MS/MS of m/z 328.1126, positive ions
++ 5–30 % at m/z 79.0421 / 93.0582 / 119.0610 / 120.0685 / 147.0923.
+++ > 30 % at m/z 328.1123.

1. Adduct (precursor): [M+H]+
2. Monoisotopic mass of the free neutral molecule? 327.1041
3. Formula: C17H17N3O2S
4. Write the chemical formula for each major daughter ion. 147.0923 C9H11N2+, 120.0685 C7H8N2+, 119.0610 C7H7N2+, 93.0582 C6H7N+, 79.0421 C5H5N+
5. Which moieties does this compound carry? nitrile; sulfonamide; benzene ring; pyridine; pyrrolidine
6. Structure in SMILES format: c1(C#N)cccc(CS(=O)(=O)N2CCCC2c2ccncc2)c1
7. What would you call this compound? 3-({[2-(pyridin-4-yl)pyrrolidin-1-yl]sulfonyl}methyl)benzonitrile
8. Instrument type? Bruker timsTOF Pro 2
9. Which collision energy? 20/40/60 eV combined
10. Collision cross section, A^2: 168.6
